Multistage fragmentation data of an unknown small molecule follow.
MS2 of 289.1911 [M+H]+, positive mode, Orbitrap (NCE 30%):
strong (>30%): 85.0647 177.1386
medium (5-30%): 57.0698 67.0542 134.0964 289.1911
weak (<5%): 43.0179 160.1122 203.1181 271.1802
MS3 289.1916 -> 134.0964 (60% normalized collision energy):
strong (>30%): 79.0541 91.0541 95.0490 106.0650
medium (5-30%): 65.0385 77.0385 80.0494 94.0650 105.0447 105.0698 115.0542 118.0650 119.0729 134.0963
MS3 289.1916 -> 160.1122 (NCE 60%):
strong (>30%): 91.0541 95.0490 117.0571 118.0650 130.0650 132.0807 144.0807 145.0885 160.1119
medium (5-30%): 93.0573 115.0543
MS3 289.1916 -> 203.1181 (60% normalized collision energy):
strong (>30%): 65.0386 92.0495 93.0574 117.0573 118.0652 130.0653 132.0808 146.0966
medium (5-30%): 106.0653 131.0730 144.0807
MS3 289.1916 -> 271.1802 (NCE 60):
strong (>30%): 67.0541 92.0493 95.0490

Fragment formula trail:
C17H25N2O2+ -(C8H13NO2)-> C9H12N+
C17H25N2O2+ -(C6H11NO2)-> C11H14N+
C17H25N2O2+ -(C5H10O)-> C12H15N2O+
C17H25N2O2+ -(H2O)-> C17H23N2O+
formula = C17H24N2O2
smiles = O=C(C1CCCCO1)N1CCC(Cc2cccnc2)CC1
